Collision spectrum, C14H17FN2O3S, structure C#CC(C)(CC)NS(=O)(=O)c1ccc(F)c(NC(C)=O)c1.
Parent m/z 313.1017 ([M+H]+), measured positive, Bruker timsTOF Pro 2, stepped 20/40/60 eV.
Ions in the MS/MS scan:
strong (>30%): 110.0414 [C6H5FN+] 180.0564 216.0106 [C11H6NO2S+] 234.0242
medium (5-30%): 141.0166
CCS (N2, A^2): 167.8
